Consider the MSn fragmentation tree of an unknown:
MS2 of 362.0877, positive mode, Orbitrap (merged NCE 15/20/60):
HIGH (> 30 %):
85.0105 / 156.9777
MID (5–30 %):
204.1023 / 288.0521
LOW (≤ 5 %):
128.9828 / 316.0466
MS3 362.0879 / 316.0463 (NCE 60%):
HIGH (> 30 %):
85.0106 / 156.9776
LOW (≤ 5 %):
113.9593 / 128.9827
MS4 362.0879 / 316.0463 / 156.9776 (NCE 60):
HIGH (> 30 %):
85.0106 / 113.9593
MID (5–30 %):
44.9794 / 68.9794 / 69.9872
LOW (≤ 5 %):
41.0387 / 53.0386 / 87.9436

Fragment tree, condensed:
C18H20NO3S2+, minus C2H6O gives C16H14NO2S2+, minus C10H9NO gives C6H5OS2+
Which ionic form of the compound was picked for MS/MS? [M+H]+. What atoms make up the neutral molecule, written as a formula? C18H19NO3S2. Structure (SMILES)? CCOC(=O)C1Cc2ccccc2CN1C(=O)c1ccc(SC)s1.
